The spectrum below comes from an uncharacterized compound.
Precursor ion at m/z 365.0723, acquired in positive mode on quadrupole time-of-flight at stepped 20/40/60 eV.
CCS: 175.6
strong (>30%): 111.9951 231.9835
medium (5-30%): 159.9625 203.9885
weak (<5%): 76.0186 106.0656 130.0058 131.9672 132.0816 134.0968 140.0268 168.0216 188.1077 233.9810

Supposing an [M+H]+ ion, M works out to 365.0723 - 1.0073 = 364.0650 Da.
Taking C17H17ClN2O3S from the 149 candidates at 10 ppm (+0.5 ppm error, RDBE 10).
Fragment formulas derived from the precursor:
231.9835 C8H7ClNO3S+, loss of C9H11N
203.9885 C7H7ClNO2S+, loss of C10H11NO
159.9625 C5H3ClNOS+, loss of C12H15NO2
134.0968 C9H12N+, loss of C8H6ClNO3S
132.0816 C9H10N+, loss of C8H8ClNO3S
111.9951 C5H3ClN+, loss of C12H15NO3S
The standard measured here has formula C17H17ClN2O3S and structure CC(C(=O)N1CCCc2ccccc21)S(=O)(=O)c1ncccc1Cl.
